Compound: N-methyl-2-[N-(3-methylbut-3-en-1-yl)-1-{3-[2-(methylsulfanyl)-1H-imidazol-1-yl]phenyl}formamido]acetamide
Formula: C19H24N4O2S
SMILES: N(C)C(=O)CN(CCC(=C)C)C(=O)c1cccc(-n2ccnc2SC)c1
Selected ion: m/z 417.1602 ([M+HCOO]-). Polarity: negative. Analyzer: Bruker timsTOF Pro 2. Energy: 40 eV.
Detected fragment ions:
85.0406:7 [C3H5N2O-]
97.9947:9 [C3H2N2S-]
113.0172:15 [C4H5N2S-]
113.0353:90 [C4H5N2O2-]
189.0488:26 [C10H9N2S-]
228.0601:11 [C12H10N3S-]
230.0401:4 [C11H8N3OS-]
245.0619:3
246.0707:34 [C12H12N3OS-]
272.0496:23 [C13H10N3O2S-]
303.0911:100 [C14H15N4O2S-]
CCS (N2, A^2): 203.9
